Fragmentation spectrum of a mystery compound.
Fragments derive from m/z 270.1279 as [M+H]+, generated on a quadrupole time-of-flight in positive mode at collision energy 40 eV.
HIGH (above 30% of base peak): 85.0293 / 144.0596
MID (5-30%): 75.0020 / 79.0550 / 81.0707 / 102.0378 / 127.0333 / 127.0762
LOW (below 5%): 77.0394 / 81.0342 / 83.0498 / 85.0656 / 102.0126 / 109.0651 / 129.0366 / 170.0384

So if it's [M+H]+, the molecule itself is 270.1279 - 1.0073 = 269.1206 Da.
Entry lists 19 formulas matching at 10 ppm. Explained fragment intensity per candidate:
C9H20FN3O3S -1.2 ppm, 96%
C12H19N3O2S +3.1 ppm, 100%
C9H17F2N3O4 +7.1 ppm, 90%
Most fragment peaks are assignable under C12H19N3O2S, so it is kept (+3.1 ppm, RDBE 5).
Top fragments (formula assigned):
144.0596 C5H10N3S+, loss of C7H10O2
127.0762 C7H11O2+, loss of C5H9N3S
127.0333 C5H7N2S+, loss of C7H13NO2
109.0651 C7H9O+, loss of C5H11N3OS
85.0293 C4H5O2+, loss of C8H15N3S
81.0707 C6H9+, loss of C6H11N3O2S
79.0550 C6H7+, loss of C6H13N3O2S
Annotated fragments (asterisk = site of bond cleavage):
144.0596 *Nc1nnc(C(C)C)s1
127.0762 *C(=O)CCC1CCCO1
127.0333 *c1nnc(C(C)C)s1
Pretty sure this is 3-(oxolan-2-yl)-N-[5-(propan-2-yl)-1,3,4-thiadiazol-2-yl]propanamide, C12H19N3O2S, SMILES CC(C)c1nnc(NC(=O)CCC2CCCO2)s1.
